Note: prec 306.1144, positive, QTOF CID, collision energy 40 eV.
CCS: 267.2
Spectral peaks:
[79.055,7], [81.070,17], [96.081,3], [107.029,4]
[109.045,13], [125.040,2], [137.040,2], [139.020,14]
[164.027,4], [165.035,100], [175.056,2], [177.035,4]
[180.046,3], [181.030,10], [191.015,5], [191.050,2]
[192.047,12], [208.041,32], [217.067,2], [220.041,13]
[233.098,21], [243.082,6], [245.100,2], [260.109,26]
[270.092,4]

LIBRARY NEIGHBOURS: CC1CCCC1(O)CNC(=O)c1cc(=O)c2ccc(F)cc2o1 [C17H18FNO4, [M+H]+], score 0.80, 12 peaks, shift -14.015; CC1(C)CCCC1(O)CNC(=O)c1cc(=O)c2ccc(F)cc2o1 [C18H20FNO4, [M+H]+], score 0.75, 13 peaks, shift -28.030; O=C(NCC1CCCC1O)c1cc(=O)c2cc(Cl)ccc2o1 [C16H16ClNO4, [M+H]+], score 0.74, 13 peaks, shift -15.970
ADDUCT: [M+H]+
NEUTRAL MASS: 305.1063
FORMULA: C16H16FNO4
FRAGMENTS: 260.109 C15H15FNO2+; 208.041 C10H7FNO3+; 165.035 C9H6FO2+
DIAGNOSTIC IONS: 109.045 = fluorobenzyl
RDBE: 9
SMILES: C1CCCC1(O)CNC(=O)c1cc(=O)c2ccc(F)cc2o1
